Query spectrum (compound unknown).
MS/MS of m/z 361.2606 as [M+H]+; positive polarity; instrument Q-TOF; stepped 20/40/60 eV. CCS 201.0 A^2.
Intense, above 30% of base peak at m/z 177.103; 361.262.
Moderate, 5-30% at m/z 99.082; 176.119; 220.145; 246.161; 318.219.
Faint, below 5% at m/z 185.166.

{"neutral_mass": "360.2525", "fragments": "318.219 C18H28N3O2+; 220.145 C12H18N3O+; 177.103 C10H13N2O+", "formula": "C20H32N4O2", "groups": "amide; tertiary amine; piperazine; pyrazole", "name": "1-(3-cyclohexyl-1H-pyrazole-5-carbonyl)-4-[(oxan-4-yl)methyl]piperazine", "smiles": "O=C(c1cc(C2CCCCC2)n[nH]1)N1CCN(CC2CCOCC2)CC1"}
